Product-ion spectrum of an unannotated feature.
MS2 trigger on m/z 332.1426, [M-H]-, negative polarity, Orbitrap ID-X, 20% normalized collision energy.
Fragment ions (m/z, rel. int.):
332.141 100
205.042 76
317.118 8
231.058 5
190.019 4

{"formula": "C17H23N3O2S", "groups": "amide, methoxy, thioether, benzene ring, imidazole", "smiles": "COc1ccc(-c2cnc(SCCNC(=O)C(C)(C)C)[nH]2)cc1"}
